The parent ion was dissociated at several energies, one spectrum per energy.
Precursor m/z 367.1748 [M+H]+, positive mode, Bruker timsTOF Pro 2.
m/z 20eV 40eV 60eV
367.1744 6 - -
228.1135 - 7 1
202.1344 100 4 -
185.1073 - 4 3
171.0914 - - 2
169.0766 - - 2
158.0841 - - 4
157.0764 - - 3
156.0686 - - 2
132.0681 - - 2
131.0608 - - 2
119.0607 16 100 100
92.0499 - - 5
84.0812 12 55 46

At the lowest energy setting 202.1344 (C12H16N3+) is the base peak; at the highest, 119.0607 (C7H7N2+) is.
FRAGMENTS: 202.1344 C12H16N3+, 119.0607 C7H7N2+, 84.0812 C5H10N+
FORMULA: C18H21F3N4O
SMILES: c1ccc2[nH]c(C3CCCCN3C(=O)NC3CC(C(F)(F)F)C3)nc2c1
